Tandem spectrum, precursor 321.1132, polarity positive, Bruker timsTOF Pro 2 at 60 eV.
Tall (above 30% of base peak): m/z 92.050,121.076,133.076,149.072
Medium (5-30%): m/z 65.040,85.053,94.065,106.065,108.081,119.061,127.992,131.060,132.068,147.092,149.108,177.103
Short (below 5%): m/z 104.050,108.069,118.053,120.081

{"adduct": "[M+H]+", "formula": "C13H16N6O2S", "groups": "urea; pyridine; morpholine", "smiles": "O=C(NCc1cccnc1N1CCOCC1)Nc1nncs1", "name": "1-{[2-(morpholin-4-yl)pyridin-3-yl]methyl}-3-(1,3,4-thiadiazol-2-yl)urea"}
